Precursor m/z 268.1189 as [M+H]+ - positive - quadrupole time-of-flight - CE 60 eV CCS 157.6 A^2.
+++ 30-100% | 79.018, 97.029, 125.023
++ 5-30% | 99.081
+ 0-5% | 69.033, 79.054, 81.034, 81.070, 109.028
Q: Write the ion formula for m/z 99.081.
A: C6H11O+
Q: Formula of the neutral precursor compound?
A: C13H17NO5
Q: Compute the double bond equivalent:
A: 6
Q: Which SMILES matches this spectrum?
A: CC1(C(=O)NCc2ccc(C(=O)O)o2)CCCOC1
